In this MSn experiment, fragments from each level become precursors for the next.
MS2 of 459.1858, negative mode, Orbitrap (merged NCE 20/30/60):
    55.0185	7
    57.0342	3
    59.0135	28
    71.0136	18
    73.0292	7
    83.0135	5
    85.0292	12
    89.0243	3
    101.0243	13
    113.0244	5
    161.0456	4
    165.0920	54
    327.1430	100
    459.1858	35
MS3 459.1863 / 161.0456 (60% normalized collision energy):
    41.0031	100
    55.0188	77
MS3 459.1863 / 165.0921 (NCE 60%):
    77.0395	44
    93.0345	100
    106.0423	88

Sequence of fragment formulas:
C21H31O11-, minus C15H22O6 gives C6H9O5-
C21H31O11-, minus C11H18O9 gives C10H13O2-
- Determine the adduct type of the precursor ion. [M-H]-
- Give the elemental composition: C21H32O11
- Class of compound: Fatty Acyls / Fatty acyl glycosides
- SMILES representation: CC(CCc1ccc(O)cc1)OC1OC(COC2OC(CO)C(O)C2O)C(O)C(O)C1O
- Known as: 6''-Arabinosylrhododendrin
